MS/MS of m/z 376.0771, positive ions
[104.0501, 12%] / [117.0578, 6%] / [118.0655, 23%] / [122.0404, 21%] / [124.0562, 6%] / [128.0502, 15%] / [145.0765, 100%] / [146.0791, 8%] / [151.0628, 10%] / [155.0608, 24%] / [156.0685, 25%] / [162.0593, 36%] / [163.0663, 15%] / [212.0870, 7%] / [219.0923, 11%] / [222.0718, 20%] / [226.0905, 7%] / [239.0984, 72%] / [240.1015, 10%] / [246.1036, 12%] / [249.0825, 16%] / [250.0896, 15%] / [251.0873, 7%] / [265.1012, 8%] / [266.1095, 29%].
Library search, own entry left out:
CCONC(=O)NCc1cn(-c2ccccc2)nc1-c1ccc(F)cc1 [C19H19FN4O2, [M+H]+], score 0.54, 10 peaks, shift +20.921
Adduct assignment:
[M+H]+
Which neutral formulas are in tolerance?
C11H22ClN3O5S2 (+2.4 ppm), C17H14FN3O4S (+2.4 ppm), C12H15ClFN7O2S (+4.7 ppm); 144 CHNOPSFCl formulas within 10 ppm
What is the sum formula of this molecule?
C17H14FN3O4S
What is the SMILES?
O=C(O)Cc1cccc(NS(=O)(=O)c2cnn(-c3ccccc3F)c2)c1
Which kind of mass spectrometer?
Bruker timsTOF Pro 2
CE:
40 eV
CCS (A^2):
179.3
